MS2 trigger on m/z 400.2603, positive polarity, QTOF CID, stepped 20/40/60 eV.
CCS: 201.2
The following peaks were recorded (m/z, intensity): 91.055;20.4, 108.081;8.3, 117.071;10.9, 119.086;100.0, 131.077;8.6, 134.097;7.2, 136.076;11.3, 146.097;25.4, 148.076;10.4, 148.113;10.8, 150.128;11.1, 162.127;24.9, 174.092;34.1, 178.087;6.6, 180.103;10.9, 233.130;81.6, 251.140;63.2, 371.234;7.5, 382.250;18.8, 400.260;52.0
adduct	[M+H]+
formula	C23H33N3O3
groups	amide, secondary amine, benzene ring, piperidine
smiles	CCc1ccc(CN(C)C(=O)C23CC(CNC(C)=O)(C2)OC32CCNCC2)cc1
